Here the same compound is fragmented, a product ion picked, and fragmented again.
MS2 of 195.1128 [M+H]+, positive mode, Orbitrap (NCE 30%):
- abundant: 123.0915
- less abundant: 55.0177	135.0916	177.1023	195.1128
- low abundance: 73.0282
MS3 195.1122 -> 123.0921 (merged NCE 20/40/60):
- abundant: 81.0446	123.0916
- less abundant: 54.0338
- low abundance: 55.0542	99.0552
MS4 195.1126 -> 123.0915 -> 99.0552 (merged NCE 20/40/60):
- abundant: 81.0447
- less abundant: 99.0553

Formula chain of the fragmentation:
C10H15N2O2+ -(C3H4O2)-> C7H11N2+
1. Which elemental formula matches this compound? C10H14N2O2
2. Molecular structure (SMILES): O=C(O)CCn1ncc2c1CCCC2
